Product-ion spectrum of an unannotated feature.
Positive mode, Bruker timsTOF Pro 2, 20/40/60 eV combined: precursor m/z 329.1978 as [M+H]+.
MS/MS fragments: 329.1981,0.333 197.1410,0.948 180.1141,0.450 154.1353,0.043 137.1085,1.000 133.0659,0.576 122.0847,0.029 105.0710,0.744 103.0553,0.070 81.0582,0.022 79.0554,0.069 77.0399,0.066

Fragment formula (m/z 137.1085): C8H13N2+. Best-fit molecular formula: C18H24N4O2. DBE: 9. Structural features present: urea, benzene ring, pyrazole. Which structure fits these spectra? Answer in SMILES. Cc1nn(C)c(C)c1CCNC(=O)NC1c2ccccc2OC1C.
